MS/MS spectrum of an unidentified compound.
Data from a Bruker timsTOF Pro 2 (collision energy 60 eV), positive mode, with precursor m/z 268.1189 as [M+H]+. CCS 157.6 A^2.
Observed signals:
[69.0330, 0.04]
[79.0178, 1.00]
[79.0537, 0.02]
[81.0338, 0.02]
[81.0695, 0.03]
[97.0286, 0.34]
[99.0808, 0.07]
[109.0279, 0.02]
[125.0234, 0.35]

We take [M+H]+, so the intact neutral weighs 268.1189 - 1.0073 = 267.1116 Da.
15 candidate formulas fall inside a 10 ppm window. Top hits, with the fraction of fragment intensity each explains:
C14H13N5O -1.4 ppm, 81%
C6H15ClFN9 -2.5 ppm, 81%
C13H17NO5 +3.6 ppm, 100%
C11H14FN5O2 -5.7 ppm, 100%
C12H18N3O2P -7.6 ppm, 100%
Tie-break: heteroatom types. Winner C13H17NO5 (+3.6 ppm, RDBE 6); runner-up C11H14FN5O2 needs more element kinds.
Diagnostic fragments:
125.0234 C6H5O3+, loss of C7H13NO2
99.0808 C6H11O+, loss of C7H7NO4
97.0286 C5H5O2+, loss of C8H13NO3
79.0178 C5H3O+, loss of C8H15NO4
69.0330 C4H5O+, loss of C9H13NO4
Cleavage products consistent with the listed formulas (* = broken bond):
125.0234 *Cc1ccc(C(=O)O)o1
99.0808 *C1(C)CCCOC1
97.0286 *C(=O)c1ccc(*)o1
79.0178 *Cc1ccc(*)o1
We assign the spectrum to 5-{[(3-methyloxan-3-yl)formamido]methyl}furan-2-carboxylic acid, formula C13H17NO5, SMILES CC1(C(=O)NCc2ccc(C(=O)O)o2)CCCOC1.
Stereochemistry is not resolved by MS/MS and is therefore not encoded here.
